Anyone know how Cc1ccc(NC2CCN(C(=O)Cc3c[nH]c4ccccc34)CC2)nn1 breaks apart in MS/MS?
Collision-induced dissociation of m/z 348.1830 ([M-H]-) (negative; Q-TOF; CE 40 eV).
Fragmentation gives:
108.057:0.54
128.050:0.23
134.072:0.14
156.046:0.11
157.055:0.02
191.130:1.00
348.183:0.06
CCS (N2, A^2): 183.4
